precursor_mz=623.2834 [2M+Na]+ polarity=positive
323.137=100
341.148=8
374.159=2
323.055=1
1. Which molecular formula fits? C17H20N2O3
2. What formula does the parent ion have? C34H40N4NaO6+
3. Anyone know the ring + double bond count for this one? 9
4. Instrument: Bruker timsTOF Pro 2
5. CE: 20 eV
6. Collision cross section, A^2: 250.3
